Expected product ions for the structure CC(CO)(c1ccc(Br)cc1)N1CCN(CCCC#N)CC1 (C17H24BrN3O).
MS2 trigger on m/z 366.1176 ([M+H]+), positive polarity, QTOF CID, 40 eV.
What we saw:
strong (>30%): 154.1344 [C8H16N3+]
medium (5-30%): 91.0541 111.0921 [C6H11N2+] 212.9925 [C9H10BrO+]
weak (<5%): 85.0754 [C4H9N2+] 87.0909 [C4H11N2+] 133.0653 [C9H9O+] 134.0723
Ion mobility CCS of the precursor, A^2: 178.9
